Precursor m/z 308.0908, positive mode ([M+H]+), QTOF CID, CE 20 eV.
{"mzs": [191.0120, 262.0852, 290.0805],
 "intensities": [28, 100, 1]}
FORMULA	C13H13F4NO3
FRAGMENTS	262.0852 C12H12F4NO+, 191.0120 C8H3F4O+
NEUTRAL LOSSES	CH2O2 (formic acid (or H2O + CO)) to 262.0852
GROUPS	carboxylic acid; amide; benzene ring; trifluoromethyl; aryl fluoride
SMILES	CC(C)C(NC(=O)c1cccc(C(F)(F)F)c1F)C(=O)O
